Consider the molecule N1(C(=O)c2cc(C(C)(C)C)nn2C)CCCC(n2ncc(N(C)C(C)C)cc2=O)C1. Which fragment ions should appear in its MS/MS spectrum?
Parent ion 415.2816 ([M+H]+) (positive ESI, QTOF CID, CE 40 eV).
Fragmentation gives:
# s [30-100%]
165.1031
# m [5-30%]
168.1140	192.1139	248.1763	277.1661	415.2819
# w [0-5%]
110.0605	332.2086
